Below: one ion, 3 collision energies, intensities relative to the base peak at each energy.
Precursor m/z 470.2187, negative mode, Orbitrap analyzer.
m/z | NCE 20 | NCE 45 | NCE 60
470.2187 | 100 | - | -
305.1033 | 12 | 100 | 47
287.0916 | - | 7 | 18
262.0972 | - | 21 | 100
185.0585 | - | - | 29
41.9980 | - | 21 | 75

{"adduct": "[M-H]-", "formula": "C27H29N5O3", "smiles": "C=CC(=O)N1CCC(C2CCNc3c(C(N)=O)c(-c4ccc(Oc5ccccc5)cc4)nn32)CC1", "name": "Zanubrutinib"}
